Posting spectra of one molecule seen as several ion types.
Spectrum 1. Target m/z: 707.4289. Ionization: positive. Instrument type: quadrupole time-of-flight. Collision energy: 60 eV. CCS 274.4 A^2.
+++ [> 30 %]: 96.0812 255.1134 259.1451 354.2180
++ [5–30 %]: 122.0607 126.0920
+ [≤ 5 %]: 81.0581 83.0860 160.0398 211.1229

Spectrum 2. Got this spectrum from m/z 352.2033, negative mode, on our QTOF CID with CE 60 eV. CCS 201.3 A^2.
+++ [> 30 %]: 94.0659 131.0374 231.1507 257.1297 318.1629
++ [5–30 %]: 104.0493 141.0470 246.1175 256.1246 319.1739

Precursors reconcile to 353.2108 from 707.4289 as [2M+H]+, 353.2106 from 352.2033 as [M-H]-.
Question: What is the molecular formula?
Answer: C21H27N3O2
Question: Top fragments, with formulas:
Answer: from the [M-H]- precursor, 318.1629 C20H20N3O-; 257.1297 C15H17N2O2-; 231.1507 C14H19N2O-; 131.0374 C8H5NO-; 94.0659 C6H8N-
Question: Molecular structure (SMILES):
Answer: Cc1cc(C(=O)N2CCCC(C)C2)ccc1NC(=O)c1ccc(C)n1C
